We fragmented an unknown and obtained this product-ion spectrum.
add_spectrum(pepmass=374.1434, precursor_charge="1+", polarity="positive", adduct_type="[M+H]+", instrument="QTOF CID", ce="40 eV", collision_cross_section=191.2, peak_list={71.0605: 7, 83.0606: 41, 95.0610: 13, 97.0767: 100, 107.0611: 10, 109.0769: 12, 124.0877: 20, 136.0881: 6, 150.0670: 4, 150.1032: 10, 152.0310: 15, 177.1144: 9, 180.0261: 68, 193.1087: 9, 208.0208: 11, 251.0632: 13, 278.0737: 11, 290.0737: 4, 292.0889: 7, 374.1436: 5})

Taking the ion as [M+H]+, the neutral mass is 374.1434 - 1.0073 = 373.1361 Da.
Exam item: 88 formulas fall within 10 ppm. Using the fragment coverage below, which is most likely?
C13H23N7O2S2 +1.8 ppm, 100%
C18H17F2N5O2 +2.9 ppm, 100%
C12H19N7O7 +4.1 ppm, 97%
Both C18H17F2N5O2 and C13H23N7O2S2 annotate the same product ions, yet the formula is C18H17F2N5O2 (+2.9 ppm, RDBE 12).
Diagnostic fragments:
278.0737 C13H10F2N3O2+, loss of C5H8N2
251.0632 C12H9F2N2O2+, loss of C6H9N3
208.0208 C10H4F2NO2+, loss of C8H14N4
180.0261 C9H4F2NO+, loss of C9H14N4O
152.0310 C8H4F2N+, loss of C10H14N4O2
97.0767 C5H9N2+, loss of C13H9F2N3O2
83.0606 C4H7N2+, loss of C14H11F2N3O2
Everything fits Cn1ccnc1C1CNCCN1C(=O)c1cc(-c2cc(F)ccc2F)no1, a C18H17F2N5O2 molecule.
